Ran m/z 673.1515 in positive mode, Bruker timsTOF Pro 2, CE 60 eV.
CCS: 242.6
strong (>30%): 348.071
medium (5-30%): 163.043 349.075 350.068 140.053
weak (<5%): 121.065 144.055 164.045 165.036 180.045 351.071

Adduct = [2M+Na]+
Formula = C15H19NO3S2
Fragments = 144.055 C8H9NaO+; 140.053 C7H10NS+; 121.065 C8H9O+
Smiles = COc1cccc(CS(=O)(=O)Cc2csc(C(C)C)n2)c1
